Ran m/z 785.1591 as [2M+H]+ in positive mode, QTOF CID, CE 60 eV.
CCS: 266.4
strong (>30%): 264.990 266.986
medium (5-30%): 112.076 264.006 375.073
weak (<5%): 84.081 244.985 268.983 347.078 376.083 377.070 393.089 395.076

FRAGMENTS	112.076 C6H10NO+, 84.081 C5H10N+
FORMULA	C19H18ClFN2O2S
RDBE	11
SMILES	CC1CCNC(=O)C1NC(=O)c1c(F)cccc1Sc1ccc(Cl)cc1
NAME	2-[(4-chlorophenyl)sulfanyl]-6-fluoro-N-(4-methyl-2-oxopiperidin-3-yl)benzamide
